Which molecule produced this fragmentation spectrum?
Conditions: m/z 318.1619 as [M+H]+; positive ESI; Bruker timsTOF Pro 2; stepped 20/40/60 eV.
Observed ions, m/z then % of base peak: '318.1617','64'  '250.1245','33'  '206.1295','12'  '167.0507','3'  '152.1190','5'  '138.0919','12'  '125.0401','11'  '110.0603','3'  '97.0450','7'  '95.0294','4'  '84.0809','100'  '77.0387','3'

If [M+H]+ is correct, the neutral compound is 318.1619 - 1.0073 = 317.1546 Da.
Accurate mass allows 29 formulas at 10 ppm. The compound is C17H20FN3O2 (+2.1 ppm, 9 rings plus double bonds).
Given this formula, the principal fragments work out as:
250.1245 C14H17FNO2+, loss of C3H4N2
138.0919 C8H12NO+, loss of C9H9FN2O
125.0401 C7H6FO+, loss of C10H15N3O
97.0450 C6H6F+, loss of C11H15N3O2
84.0809 C5H10N+, loss of C12H11FN2O2; tetrahydropyridinium (piperidine type)
Substructure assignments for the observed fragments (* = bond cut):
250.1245 *C1CCCN(C(=O)CCOc2ccccc2F)C1
138.0919 *CCC(=O)N1CCCC(*)C1
125.0401 *COc1ccccc1F
97.0450 *c1ccccc1F
These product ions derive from O=C(CCOc1ccccc1F)N1CCCC(n2cccn2)C1, molecular formula C17H20FN3O2.
